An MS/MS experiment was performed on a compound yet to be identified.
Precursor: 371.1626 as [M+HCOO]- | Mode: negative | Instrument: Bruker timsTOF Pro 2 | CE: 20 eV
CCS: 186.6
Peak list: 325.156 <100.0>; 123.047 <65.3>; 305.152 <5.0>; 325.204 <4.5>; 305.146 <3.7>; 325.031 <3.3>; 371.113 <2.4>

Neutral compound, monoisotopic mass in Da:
326.1642
Ion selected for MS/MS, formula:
C17H24FN2O6-
Can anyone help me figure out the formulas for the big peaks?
325.156 C16H22FN2O4-
How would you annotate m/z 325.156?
C16H22FN2O4-
Losses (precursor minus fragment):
CH2O2 (formic acid from the adduct) to 325.156
Molecular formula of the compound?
C16H23FN2O4
Double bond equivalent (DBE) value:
6
What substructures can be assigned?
alcohol; methoxy; urea; benzene ring; pyrrolidine
Output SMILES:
COc1cccc(OC(C)CNC(=O)N2CC(F)CC2CO)c1
